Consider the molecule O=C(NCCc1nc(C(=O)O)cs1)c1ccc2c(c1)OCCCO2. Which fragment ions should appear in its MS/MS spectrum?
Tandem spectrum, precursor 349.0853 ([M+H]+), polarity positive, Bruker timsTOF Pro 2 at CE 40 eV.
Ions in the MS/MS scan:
121.028|2 <C7H5O2+>, 137.023|5 <C7H5O3+>, 138.002|14 <C6H4NOS+>, 138.026|3
149.023|5 <C8H5O3+>, 151.076|2 <C9H11O2+>, 177.055|100 <C10H9O3+>, 194.084|5
Ion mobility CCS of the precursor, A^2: 252.2
